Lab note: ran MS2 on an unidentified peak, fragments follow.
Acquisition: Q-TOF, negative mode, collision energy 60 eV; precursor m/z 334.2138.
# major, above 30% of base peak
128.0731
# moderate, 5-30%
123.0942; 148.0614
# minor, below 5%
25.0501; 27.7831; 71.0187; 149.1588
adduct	[M-H]-
neutral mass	335.2209
precursor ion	C18H28N3O3-
formula	C18H29N3O3
rdbe	6
groups	carboxylic acid, amide, piperidine, pyrazole
smiles	Cc1nn(CC(C)C)c(C)c1CCC(=O)N1CCCC(C(=O)O)C1
